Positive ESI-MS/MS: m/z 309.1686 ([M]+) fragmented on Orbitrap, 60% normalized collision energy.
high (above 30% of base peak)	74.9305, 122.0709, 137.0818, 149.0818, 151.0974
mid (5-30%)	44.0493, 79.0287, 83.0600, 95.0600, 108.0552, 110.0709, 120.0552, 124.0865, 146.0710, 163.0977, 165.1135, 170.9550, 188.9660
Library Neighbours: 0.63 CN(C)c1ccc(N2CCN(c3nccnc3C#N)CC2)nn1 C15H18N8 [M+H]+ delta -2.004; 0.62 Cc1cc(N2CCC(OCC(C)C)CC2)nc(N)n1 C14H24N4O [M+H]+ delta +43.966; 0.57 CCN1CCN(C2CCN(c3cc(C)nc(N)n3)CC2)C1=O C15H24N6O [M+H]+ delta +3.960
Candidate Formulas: C15H23N3O4 (+0.9 ppm), C16H19N7 (-3.4 ppm), C14H28ClNO4 (-5.0 ppm); 11 CHNOPSFCl formulas within 5 ppm
Formula: C16H19N7
